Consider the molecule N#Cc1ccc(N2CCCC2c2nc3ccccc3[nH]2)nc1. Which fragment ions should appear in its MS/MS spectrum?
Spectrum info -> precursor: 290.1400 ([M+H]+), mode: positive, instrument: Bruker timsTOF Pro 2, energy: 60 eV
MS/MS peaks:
76.018 : 8% [C5H2N+] / 92.050 : 12% /
103.029 : 100% [C6H3N2+] / 119.061 : 30% [C7H7N2+] /
120.056 : 7% [C6H6N3+] / 130.040 : 10% [C7H4N3+] /
131.061 : 7% [C8H7N2+] / 132.056 : 10% [C7H6N3+] /
132.069 : 3% [C8H8N2+] / 143.059 : 4% [C9H7N2+] /
144.056 : 7% [C8H6N3+] / 145.077 : 4% [C9H9N2+] /
155.061 : 8% [C10H7N2+] / 156.056 : 9% [C9H6N3+] /
156.069 : 46% [C10H8N2+] / 157.064 : 23% [C9H7N3+] /
169.077 : 7% [C11H9N2+] / 170.072 : 11% [C10H8N3+] /
171.092 : 9% [C11H11N2+] / 172.088 : 31% [C10H10N3+]
Ion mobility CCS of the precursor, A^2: 171.8
